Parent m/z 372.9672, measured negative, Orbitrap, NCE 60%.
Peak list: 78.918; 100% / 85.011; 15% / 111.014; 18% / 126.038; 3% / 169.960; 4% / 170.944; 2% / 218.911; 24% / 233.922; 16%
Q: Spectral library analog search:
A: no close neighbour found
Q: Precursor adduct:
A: [M-H]-
Q: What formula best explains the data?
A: C13H15BrN2O2S2
Q: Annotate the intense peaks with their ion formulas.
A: 233.922 C6H5BrNO2S-; 218.911 C6H4BrO2S-; 111.014 C5H5NS-; 78.918 Br-
Q: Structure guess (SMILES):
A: Cc1nc(C)c(CCNS(=O)(=O)c2ccc(Br)cc2)s1
